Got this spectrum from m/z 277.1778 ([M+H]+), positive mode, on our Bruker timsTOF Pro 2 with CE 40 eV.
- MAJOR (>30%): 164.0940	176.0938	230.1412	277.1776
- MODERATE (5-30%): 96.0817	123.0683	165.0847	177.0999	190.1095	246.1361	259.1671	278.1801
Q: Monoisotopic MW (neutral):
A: 276.1699
Q: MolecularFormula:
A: C13H20N6O
Q: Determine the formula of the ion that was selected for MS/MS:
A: C13H21N6O+
Q: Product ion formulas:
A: 246.1361 C12H16N5O+; 230.1412 C12H16N5+; 176.0938 C8H10N5+; 164.0940 C7H10N5+; 96.0817 C6H10N+
Q: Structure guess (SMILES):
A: Cc1cc(N2CCC(O)(CN)CC2)n2nc(C)nc2n1
Q: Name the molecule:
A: 4-(aminomethyl)-1-{2,5-dimethyl-[1,2,4]triazolo[1,5-a]pyrimidin-7-yl}piperidin-4-ol
